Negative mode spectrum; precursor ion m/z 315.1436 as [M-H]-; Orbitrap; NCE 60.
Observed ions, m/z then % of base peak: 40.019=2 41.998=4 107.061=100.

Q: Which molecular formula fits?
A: C14H19F3N4O
Q: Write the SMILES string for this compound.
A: O=C(NC1CCCN(CC(F)(F)F)C1)c1cnc(C)nc1C
